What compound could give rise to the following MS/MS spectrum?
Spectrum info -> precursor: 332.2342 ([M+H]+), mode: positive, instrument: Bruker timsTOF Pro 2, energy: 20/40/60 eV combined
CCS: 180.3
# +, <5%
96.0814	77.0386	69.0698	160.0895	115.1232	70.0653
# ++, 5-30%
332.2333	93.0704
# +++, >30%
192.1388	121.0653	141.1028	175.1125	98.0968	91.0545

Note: [M+H]+ assumed; M = 332.2342 - 1.0073 = 331.2269 Da.
Formula: C19H29N3O2, +2.9 ppm, RDBE 7 (one of 13 candidates at 10 ppm).
Product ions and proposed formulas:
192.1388 C12H18NO+, loss of C7H12N2O
175.1125 C12H15O+, loss of C7H15N3O
141.1028 C7H13N2O+, loss of C12H17NO
121.0653 C8H9O+, loss of C11H21N3O
98.0968 C6H12N+, loss of C13H18N2O2
These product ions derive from COc1ccccc1C1(CNC(=O)NCC2CCNCC2)CCC1, molecular formula C19H29N3O2.
